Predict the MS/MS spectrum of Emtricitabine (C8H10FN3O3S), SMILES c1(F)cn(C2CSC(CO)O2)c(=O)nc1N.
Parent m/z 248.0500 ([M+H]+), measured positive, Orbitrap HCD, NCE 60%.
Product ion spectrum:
44.979 / 9 (CHS+)
61.011 / 3 (C2H5S+)
73.010 / 9 (C3H5S+)
87.035 / 8 (C3H4FN2+)
112.031 / 2 (C4H3FN3+)
113.015 / 20 (C4H2FN2O+)
130.041 / 100 (C4H5FN3O+)
